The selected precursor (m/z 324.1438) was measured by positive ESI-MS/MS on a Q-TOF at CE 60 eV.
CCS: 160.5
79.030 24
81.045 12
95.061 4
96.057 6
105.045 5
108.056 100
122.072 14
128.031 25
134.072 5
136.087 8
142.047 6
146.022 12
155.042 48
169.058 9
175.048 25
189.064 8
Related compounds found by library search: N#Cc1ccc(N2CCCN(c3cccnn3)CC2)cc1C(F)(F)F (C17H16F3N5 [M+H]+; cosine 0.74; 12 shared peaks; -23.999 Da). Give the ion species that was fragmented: [M+H]+. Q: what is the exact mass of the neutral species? 323.1358. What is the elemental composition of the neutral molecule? C15H16F3N5. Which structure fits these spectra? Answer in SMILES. FC(F)(F)c1cccc(N2CCCN(c3ncccn3)CC2)n1.
